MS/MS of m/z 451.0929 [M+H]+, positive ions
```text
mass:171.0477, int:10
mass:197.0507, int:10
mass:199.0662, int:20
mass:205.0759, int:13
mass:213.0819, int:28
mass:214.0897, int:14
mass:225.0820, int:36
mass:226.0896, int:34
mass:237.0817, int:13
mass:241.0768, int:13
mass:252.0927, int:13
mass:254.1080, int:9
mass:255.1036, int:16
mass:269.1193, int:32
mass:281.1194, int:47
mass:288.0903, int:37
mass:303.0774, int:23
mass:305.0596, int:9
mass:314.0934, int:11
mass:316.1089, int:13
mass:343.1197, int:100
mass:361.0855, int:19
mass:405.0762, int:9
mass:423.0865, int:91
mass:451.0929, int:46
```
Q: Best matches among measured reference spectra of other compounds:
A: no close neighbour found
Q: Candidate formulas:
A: C13H13F3N8O7 (-0.7 ppm), C17H16FN6O6P (+0.7 ppm), C12H21Cl2F5N4O4 (-0.8 ppm); 189 CHNOPSFCl formulas within 5 ppm
Q: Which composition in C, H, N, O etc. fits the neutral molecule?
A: C17H16FN6O6P
Q: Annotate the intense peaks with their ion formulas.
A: 241.0768 C14H10FN2O+, 237.0817 C15H10FN2+, 225.0820 C14H10FN2+, 213.0819 C13H10FN2+, 199.0662 C12H8FN2+, 197.0507 C12H6FN2+
Q: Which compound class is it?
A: Phenylpyridines
Q: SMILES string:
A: Cn1nnc(-c2ccc(-c3ccc(N4CC(COP(=O)(O)O)OC4=O)cc3F)cn2)n1
Q: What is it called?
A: Tedizolid phosphate
Q: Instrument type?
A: Orbitrap ID-X, MSn scans merged into one pseudo-MS2
Q: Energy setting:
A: merged NCE 20/30/40/60
